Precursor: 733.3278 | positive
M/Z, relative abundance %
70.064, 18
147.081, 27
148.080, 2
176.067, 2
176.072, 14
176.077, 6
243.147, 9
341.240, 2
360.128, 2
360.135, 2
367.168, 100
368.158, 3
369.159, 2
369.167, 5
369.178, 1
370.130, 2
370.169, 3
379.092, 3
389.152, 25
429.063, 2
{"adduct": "[2M+H]+", "formula": "C18H26N2O4S", "rdbe": "7", "smiles": "CCCS(=O)(=O)N1CCCC1C(=O)NCCc1ccc2c(c1)CCO2", "instrument": "Bruker timsTOF Pro 2", "collision_energy": "40 eV", "ccs": "263.2"}
